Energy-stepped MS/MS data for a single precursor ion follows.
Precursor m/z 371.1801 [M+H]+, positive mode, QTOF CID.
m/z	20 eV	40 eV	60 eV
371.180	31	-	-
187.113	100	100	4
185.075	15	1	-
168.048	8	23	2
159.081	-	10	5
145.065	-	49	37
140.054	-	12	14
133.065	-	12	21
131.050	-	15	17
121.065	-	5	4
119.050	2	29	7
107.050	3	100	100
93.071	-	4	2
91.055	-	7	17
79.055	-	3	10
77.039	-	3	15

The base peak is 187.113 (C13H15O+) when the collision energy is low and 107.050 (C7H7O+) when it is high.
1. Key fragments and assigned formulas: 187.113 C13H15O+, 185.075 C8H13N2OS+, 168.048 C8H10NOS+, 145.065 C10H9O+, 140.054 C7H10NS+, 133.065 C9H9O+, 131.050 C9H7O+, 119.050 C8H7O+
2. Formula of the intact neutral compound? C21H26N2O2S
3. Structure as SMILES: Cc1nc(CCCC(=O)NC2CC3(CCCC3)Oc3ccccc32)cs1
